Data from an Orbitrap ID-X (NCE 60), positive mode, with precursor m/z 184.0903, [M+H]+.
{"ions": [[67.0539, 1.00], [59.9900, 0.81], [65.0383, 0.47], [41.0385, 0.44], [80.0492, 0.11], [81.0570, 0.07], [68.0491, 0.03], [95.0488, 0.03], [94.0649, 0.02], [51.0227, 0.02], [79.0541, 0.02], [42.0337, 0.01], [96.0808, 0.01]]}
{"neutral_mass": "183.0830", "formula": "C8H13N3S", "fragments": "81.0570 C5H7N+, 80.0492 C5H6N+, 67.0539 C5H7+, 65.0383 C5H5+, 59.9900 CH2NS+, 41.0385 C3H5+", "smiles": "C#CC(C)(C)N1CNC(=S)NC1"}
